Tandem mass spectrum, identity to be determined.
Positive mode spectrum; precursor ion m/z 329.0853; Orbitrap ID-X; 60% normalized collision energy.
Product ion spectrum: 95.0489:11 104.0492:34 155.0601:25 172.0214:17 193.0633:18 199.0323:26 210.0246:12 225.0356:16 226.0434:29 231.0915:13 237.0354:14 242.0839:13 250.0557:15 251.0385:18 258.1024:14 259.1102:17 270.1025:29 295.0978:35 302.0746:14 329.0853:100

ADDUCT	[M+H]+
FORMULA	C19H12N4S
GROUPS	aniline nitrogen; nitrile; benzene ring; thiophene
SMILES	N#Cc1sc2nnc(-c3ccccc3)c(-c3ccccc3)c2c1N
